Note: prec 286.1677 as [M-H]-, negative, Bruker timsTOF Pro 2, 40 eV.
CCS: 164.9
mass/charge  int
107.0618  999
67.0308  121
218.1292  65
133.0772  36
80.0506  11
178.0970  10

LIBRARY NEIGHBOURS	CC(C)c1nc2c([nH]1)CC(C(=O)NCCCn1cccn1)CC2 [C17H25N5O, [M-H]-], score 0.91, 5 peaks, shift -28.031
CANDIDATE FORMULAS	C7H23ClFN9 (+0.3 ppm), C15H21N5O (+1.3 ppm), C12H22FN5O2 (-2.7 ppm), C13H26N3O2P (-4.5 ppm); 9 CHNOPSFCl formulas within 10 ppm
FORMULA	C15H21N5O
NAME	2-methyl-N-[1-(1H-pyrazol-1-yl)propan-2-yl]-4,5,6,7-tetrahydro-1H-1,3-benzodiazole-5-carboxamide
SMILES	Cc1nc2c([nH]1)CCC(C(=O)NC(C)Cn1cccn1)C2
